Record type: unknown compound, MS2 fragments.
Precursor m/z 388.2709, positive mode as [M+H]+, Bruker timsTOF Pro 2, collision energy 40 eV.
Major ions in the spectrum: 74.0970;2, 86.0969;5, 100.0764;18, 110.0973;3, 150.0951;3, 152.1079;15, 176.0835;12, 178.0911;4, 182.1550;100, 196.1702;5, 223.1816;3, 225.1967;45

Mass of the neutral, [M+H]+ basis: 388.2709 - 1.0073 = 387.2636 Da
Candidates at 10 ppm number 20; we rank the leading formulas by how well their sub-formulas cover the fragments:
C19H38N3O3P -3.8 ppm, 99%
C21H33N5O2 +0.5 ppm, 97%
C18H34FN5O3 -2.4 ppm, 97%
C20H38ClN3O2 -4.2 ppm, 97%
Tied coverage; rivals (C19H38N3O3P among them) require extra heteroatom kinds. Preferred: C21H33N5O2, +0.5 ppm, RDBE 8.
Fragment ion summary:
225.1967 C13H25N2O+, loss of C8H9N3O
196.1702 C12H22NO+, loss of C9H12N4O
182.1550 C11H20NO+, loss of C10H14N4O
176.0835 C9H10N3O+, loss of C12H24N2O
152.1079 C9H14NO+, loss of C12H20N4O
100.0764 C5H10NO+, loss of C16H24N4O
86.0969 C5H12N+, loss of C16H22N4O2
Annotation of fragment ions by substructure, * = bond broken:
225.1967 *CN1CCC(CCC(=O)N(CC)CC)CC1
196.1702 *CCC(CC*)CCC(=O)N(CC)CC
176.0835 *Cc1cc(-c2cnn(C)c2C)no1
152.1079 *CN1CCC(CCC(*)=O)CC1
Final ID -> CCN(CC)C(=O)CCC1CCN(Cc2cc(-c3cnn(C)c3C)no2)CC1 | C21H33N5O2
